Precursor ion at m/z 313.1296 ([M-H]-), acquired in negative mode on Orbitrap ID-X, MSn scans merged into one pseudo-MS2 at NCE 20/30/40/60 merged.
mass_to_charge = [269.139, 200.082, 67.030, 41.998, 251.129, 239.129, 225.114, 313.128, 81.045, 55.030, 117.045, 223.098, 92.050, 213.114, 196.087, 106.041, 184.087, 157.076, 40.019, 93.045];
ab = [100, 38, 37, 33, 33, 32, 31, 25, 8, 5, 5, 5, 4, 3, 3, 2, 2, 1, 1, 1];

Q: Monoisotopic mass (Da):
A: 314.1379
Q: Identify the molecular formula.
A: C16H18N4O3
Q: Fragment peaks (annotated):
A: 269.139 C15H17N4O-; 251.129 C15H15N4-; 239.129 C14H15N4-; 225.114 C13H13N4-; 223.098 C13H11N4-; 200.082 C11H10N3O-; 117.045 C7H5N2-; 92.050 C6H6N-
Q: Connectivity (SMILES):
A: Cc1cc(Nc2ccccc2C(=O)O)nc(N2CCOCC2)n1
